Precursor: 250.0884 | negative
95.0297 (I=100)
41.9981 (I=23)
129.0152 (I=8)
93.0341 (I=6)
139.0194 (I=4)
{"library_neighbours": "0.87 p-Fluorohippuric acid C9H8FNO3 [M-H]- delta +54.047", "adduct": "[M-H]-", "candidate_formulas": "C10H19Cl2N3 (+0.3 ppm), C13H14FNO3 (-0.4 ppm), C11H16F3NS (+0.5 ppm), C7H15FN5O2P (+3.7 ppm), C16H13NO2 (+4.2 ppm); 10 CHNOPSFCl formulas within 5 ppm", "formula": "C13H14FNO3", "smiles": "O=C(O)C1CCCN(C(=O)c2ccc(F)cc2)C1", "name": "1-(4-fluorobenzoyl)piperidine-3-carboxylic Acid", "instrument": "Orbitrap ID-X", "collision_energy": "60% (normalized)"}
